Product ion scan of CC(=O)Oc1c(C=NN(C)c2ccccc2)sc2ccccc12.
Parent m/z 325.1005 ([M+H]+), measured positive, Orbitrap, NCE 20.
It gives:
106.065 [8.8](C7H8N+) 107.073 [100.0](C7H9N+) 108.081 [6.9](C7H10N+) 133.076 [31.9](C8H9N2+) 177.024 [10.4](C9H7NOS+) 178.032 [9.1](C9H8NOS+) 256.079 [4.5] 266.063 [43.9](C16H12NOS+) 283.090 [38.3](C16H15N2OS+) 307.090 [14.7](C18H15N2OS+)
